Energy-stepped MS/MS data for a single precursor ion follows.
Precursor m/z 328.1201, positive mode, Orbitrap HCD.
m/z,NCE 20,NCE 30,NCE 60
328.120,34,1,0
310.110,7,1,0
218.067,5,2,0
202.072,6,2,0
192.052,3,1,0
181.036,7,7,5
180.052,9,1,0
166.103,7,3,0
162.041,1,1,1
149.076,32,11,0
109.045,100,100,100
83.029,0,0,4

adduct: [M+H]+
formula: C16H14FN5O2
smiles: O=C(c1[nH]nc2nc[nH]c(=O)c12)N(Cc1ccccc1F)C1CC1
